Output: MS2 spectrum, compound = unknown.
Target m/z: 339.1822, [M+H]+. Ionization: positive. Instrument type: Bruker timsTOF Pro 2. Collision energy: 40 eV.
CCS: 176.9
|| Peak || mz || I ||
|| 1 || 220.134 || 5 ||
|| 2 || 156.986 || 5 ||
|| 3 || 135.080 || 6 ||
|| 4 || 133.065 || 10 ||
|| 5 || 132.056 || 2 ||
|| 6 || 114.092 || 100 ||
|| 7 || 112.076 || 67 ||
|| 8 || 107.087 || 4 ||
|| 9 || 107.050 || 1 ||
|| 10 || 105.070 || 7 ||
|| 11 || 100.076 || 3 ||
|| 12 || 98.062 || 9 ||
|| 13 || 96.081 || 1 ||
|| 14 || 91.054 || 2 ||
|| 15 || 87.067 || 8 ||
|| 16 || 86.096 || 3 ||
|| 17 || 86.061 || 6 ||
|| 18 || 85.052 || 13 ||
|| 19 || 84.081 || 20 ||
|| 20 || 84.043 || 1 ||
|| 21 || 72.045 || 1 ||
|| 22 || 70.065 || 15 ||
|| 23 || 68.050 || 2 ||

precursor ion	C19H23N4O2+
formula	C19H22N4O2
smiles	C1CN(CCOc2cccc(CNc3cc(C#N)ccn3)c2)CCO1
